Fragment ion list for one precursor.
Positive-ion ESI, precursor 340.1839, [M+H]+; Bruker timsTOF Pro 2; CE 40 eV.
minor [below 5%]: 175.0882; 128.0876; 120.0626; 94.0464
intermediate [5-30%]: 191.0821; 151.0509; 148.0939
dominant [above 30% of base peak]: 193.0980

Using [M+H]+, the arithmetic 340.1839 - 1.0073 gives 339.1766 Da for M.
Mass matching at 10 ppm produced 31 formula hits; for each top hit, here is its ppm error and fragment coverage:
C12H21N9O3 -0.3 ppm, 84%
C14H24F3N3O3 -1.0 ppm, 16%
C17H23F2N3O2 +2.3 ppm, 100%
C16H25N3O5 -8.2 ppm, 84%
Fragment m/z 94.0464 (C3H6F2N+) is derivable from C17H23F2N3O2 only; C12H21N9O3 lacks the atoms for it.
We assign C17H23F2N3O2, which fits the MS/MS peaks best (+2.3 ppm; RDBE = 7).
Identify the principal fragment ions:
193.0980 C10H13N2O2+, loss of C7H11F2N
191.0821 C10H11N2O2+, loss of C7H13F2N
151.0509 C7H7N2O2+, loss of C10H17F2N
148.0939 C7H12F2N+, loss of C10H12N2O2
Everything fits O=C(OC1CCN(CC(F)F)CC1)c1ccc(N2CCCC2)nc1, a C17H23F2N3O2 molecule.
